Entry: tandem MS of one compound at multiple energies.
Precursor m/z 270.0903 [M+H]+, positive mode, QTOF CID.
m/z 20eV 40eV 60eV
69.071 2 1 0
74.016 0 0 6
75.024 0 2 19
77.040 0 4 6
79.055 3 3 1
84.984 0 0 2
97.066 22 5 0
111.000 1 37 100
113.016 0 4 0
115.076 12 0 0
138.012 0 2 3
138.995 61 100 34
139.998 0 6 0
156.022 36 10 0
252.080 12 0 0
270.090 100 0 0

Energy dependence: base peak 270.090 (C13H17ClNO3+) at low CE -> 111.000 (C6H4Cl+) at high CE.
Key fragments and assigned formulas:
252.080 C13H15ClNO2+; 156.022 C7H7ClNO+; 138.995 C7H4ClO+; 115.076 C6H11O2+; 111.000 C6H4Cl+; 97.066 C6H9O+; 75.024 C6H3+
Molecular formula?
C13H16ClNO3
Compound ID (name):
4-chloro-N-[3-(2-hydroxyethyl)oxolan-3-yl]benzamide
Candidate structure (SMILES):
O=C(NC1(CCO)CCOC1)c1ccc(Cl)cc1
